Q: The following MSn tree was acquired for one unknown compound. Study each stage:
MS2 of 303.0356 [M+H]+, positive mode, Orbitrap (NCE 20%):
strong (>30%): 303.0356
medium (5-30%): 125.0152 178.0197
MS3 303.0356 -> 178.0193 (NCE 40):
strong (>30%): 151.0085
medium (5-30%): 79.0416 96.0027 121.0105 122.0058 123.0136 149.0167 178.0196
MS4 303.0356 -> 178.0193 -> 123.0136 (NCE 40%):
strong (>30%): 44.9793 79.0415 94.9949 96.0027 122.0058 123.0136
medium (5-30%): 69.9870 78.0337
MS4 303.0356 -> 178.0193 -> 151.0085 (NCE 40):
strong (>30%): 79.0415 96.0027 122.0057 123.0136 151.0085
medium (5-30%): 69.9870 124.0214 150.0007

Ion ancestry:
C15H12ClN2OS+ -(C7H6Cl)-> C8H6N2OS+ -(C2HNO)-> C6H5NS+
C15H12ClN2OS+ -(C7H6Cl)-> C8H6N2OS+ -(CHN)-> C7H5NOS+
Q: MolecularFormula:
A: C15H11ClN2OS
Q: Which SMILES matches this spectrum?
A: Clc1cccc(CSc2ccc(-c3ccco3)nn2)c1
